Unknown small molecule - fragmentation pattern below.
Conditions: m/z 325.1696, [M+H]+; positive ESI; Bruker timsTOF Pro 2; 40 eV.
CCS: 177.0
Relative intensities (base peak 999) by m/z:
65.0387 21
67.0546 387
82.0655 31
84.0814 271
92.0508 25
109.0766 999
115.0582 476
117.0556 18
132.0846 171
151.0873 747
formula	C15H24N4O2S
smiles	CSC1CCCC1NC(=O)NC1(c2noc(C)n2)CCCC1
